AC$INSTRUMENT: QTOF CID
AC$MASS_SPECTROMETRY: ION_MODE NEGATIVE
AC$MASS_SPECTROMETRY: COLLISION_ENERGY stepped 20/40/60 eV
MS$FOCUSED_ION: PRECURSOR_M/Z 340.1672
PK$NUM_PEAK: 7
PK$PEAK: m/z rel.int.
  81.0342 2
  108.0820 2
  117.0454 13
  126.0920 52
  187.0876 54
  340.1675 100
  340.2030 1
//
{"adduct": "[M-H]-", "formula": "C19H23N3O3", "fragments": "187.0876 C11H11N2O-, 126.0920 C7H12NO-", "smiles": "Cc1nc(-c2cccc(NC(=O)C3CCCCN(C)C3=O)c2)oc1C"}
